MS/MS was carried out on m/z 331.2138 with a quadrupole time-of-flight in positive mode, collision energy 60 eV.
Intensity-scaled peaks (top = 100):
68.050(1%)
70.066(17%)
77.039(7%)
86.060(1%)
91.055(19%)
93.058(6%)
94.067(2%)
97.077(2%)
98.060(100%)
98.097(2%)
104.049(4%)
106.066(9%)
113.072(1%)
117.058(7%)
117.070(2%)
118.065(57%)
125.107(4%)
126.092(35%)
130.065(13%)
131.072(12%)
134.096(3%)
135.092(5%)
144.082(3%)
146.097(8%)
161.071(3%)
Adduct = [M+H]+
Fragments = 131.072 C9H9N+; 130.065 C9H8N+; 126.092 C7H12NO+; 118.065 C8H8N+; 106.066 C7H8N+; 98.060 C5H8NO+; 91.055 C7H7+; 70.066 C4H8N+
Diagnostic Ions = 77.039 = phenyl; 70.066 = pyrrolinium (proline/pyrrolidine immonium)
Formula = C18H26N4O2
Rdbe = 8
Groups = lactam, aniline nitrogen, urea, benzene ring, pyrrolidine
Name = N-[3-(2-oxopyrrolidin-1-yl)propyl]-3-(phenylamino)pyrrolidine-1-carboxamide
Smiles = O=C1CCCN1CCCNC(=O)N1CCC(Nc2ccccc2)C1
